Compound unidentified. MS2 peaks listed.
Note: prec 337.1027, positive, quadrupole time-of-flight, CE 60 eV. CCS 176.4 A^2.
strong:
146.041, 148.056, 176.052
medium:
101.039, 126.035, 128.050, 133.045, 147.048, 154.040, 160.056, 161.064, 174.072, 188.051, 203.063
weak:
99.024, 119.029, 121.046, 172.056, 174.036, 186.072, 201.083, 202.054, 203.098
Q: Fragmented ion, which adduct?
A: [M+H]+
Q: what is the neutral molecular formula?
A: C16H17FN2O3S
Q: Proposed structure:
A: CC1CCN(C(=O)c2cnc3ccc(F)cc3c2)CCS1(=O)=O
Q: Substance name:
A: 4-(6-fluoroquinoline-3-carbonyl)-7-methyl-1lambda6,4-thiazepane-1,1-dione
